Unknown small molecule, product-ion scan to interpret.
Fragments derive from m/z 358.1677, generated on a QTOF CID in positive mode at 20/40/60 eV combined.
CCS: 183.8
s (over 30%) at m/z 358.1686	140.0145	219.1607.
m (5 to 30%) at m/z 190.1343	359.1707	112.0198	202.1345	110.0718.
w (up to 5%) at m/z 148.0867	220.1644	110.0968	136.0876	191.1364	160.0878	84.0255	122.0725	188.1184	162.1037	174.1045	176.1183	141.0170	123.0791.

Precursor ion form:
[M+H]+
Deduce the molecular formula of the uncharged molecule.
C18H20FN5O2
Candidate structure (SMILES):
O=C(c1cc(F)cnc1O)N1CC(c2nc(C3CC3)n[nH]2)C(C2CC2)C1
